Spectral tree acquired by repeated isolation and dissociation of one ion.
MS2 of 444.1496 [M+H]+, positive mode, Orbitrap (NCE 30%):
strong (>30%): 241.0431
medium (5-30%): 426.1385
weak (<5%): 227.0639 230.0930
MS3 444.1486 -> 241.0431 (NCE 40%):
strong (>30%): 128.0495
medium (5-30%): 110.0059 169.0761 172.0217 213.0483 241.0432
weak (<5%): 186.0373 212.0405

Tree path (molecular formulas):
C24H22N5O2S+ -(C11H13N3O)-> C13H9N2OS+
Formula	C24H21N5O2S
Smiles	Cc1nn(-c2ccccc2)c2sc(C(=O)Nc3c(C)n(C)n(-c4ccccc4)c3=O)cc12
